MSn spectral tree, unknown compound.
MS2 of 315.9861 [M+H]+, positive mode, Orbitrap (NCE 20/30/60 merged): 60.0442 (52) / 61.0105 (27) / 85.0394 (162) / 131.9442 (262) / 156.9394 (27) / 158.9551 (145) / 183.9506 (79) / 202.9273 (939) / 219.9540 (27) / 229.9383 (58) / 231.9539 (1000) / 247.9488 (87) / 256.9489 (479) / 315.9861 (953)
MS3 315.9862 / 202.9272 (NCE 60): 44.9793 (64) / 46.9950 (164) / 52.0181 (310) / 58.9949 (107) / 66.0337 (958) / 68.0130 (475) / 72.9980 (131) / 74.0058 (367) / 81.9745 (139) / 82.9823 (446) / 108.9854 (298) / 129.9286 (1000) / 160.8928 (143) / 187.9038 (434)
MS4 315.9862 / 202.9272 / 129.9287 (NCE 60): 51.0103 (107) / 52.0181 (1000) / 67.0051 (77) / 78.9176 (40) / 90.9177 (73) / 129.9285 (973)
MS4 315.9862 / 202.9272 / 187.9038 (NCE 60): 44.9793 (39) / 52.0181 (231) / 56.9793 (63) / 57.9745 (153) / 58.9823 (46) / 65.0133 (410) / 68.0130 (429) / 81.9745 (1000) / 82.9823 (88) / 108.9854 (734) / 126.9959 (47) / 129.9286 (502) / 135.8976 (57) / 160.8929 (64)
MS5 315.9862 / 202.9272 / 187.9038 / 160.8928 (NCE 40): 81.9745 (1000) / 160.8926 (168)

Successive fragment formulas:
C9H11BrN5OS+, minus C4H7N3O gives C5H4BrN2S+, minus CH3 gives C4HBrN2S+, minus CHN gives C3BrNS+
formula	C9H10BrN5OS
smiles	CSc1ncc(Br)c(NCc2nnc(C)o2)n1
